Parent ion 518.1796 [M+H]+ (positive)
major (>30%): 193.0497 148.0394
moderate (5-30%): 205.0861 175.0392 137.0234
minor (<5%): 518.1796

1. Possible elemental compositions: C22H30ClF2N5O3S (-0.5 ppm), C29H27NO8 (-2.6 ppm), C20H29FN5O8P (-2.8 ppm), C20H30Cl2FN9S (+3.3 ppm); 195 CHNOPSFCl formulas within 5 ppm
2. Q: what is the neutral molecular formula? C29H27NO8
3. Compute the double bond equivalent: 17
4. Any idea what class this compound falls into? Benzenoids > Benzene and substituted derivatives > Benzophenones
5. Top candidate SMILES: O=C(O)CCc1cc(C(=O)c2ccc(OC3CCCC3)cc2O)ccc1OCc1ccc2c(=O)[nH]oc2c1
6. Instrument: Orbitrap ID-X
7. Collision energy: NCE 20
